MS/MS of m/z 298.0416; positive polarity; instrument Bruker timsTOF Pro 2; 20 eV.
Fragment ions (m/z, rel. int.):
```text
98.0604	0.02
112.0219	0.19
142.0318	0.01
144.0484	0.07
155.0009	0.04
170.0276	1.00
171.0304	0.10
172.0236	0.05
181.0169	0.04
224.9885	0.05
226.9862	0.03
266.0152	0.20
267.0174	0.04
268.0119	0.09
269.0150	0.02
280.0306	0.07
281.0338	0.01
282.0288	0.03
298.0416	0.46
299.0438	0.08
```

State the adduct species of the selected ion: [M+H]+. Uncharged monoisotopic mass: 297.0339. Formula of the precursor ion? C12H13ClN3O2S+. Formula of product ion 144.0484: C6H10NOS+. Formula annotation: C12H12ClN3O2S. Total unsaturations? 8. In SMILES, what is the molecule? C(=O)(Nc1ncccc1Cl)c1sc(COC)nc1C.
